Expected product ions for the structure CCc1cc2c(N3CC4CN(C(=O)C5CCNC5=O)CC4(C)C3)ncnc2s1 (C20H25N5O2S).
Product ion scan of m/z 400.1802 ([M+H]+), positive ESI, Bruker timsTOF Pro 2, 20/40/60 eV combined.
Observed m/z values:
110.0968 3 C7H12N+
165.0488 14 C8H9N2S+
180.0594 4 C8H10N3S+
192.0595 9 C9H10N3S+
206.0752 2 C10H12N3S+
244.0909 3 C13H14N3S+
246.1058 3 C13H16N3S+
289.1488 100 C15H21N4S+
291.1466 7
400.1812 58 C20H26N5O2S+
Ion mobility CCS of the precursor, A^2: 192.1
